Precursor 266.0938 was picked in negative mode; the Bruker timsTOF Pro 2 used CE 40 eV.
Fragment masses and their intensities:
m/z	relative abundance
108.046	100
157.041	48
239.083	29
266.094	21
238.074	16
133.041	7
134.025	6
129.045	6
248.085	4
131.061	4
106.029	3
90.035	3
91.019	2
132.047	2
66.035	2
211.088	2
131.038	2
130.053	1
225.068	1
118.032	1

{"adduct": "[M-H]-", "precursor_ion": "C15H12N3O2-", "formula": "C15H13N3O2", "smiles": "Cc1ccc(C(=O)Nc2ccc(CC#N)cc2)c(=O)[nH]1", "name": "N-[4-(cyanomethyl)phenyl]-6-methyl-2-oxo-1,2-dihydropyridine-3-carboxamide"}
